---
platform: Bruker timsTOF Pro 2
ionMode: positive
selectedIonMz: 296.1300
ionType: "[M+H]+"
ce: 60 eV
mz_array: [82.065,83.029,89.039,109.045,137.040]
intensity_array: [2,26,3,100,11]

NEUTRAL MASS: 295.1220
PRECURSOR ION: C15H19FNO4+
FRAGMENTS: 137.040 C8H6FO+, 109.045 C7H6F+, 89.039 C7H5+
DIAGNOSTIC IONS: 109.045 = fluorobenzyl
FORMULA: C15H18FNO4
RDBE: 7
GROUPS: carboxylic acid; amide; methoxy; benzene ring; pyrrolidine; aryl fluoride
SMILES: COCC1(C(=O)O)CCCN1C(=O)c1cc(F)ccc1C
